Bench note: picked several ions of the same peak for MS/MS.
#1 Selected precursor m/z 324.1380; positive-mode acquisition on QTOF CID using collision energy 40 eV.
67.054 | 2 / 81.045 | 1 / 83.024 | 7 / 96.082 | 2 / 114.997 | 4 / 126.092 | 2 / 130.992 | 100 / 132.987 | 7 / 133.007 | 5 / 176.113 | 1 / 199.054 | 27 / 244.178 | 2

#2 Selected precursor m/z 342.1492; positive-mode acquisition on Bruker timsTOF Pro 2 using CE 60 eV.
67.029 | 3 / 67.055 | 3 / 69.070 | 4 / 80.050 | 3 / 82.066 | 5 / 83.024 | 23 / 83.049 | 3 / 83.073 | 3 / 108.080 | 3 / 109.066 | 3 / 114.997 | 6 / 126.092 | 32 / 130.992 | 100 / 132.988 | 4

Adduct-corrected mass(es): 341.1413 from 324.1380 as [M+H-H2O]+; 341.1419 from 342.1492 as [M+H]+.
Write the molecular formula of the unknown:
C15H23N3O4S
Peak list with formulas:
from the [M+H-H2O]+ precursor, 199.054 C8H11N2O2S+, 133.007 C3H5N2O2S+, 130.992 C3H3N2O2S+, 114.997 C3H3N2OS+
Q: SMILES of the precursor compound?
O=C(O)CC1CCCN(S(=O)(=O)c2cnn(C3CCCC3)c2)C1
